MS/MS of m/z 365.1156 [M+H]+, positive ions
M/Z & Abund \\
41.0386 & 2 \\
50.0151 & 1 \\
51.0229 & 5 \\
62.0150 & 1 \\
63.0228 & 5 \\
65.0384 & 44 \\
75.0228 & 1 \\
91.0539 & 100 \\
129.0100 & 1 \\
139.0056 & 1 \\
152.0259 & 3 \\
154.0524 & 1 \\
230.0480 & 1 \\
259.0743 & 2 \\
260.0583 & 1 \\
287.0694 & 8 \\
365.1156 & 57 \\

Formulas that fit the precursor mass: C14H24ClF3O3S (-1.0 ppm), C20H17ClN4O (-2.1 ppm), C13H23ClF2O7 (-4.7 ppm); 62 CHNOPSFCl formulas within 5 ppm
Which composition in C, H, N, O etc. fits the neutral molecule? C20H17ClN4O
Main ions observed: 287.0694 C14H12ClN4O+, 91.0539 C7H7+
Suggested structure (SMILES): Cc1nn(Cc2ccccc2)c(=O)c2nn(-c3ccc(Cl)cc3)c(C)c12
Which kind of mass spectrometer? Orbitrap ID-X, MSn scans merged into one pseudo-MS2
Which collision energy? merged NCE 20/40/45/60
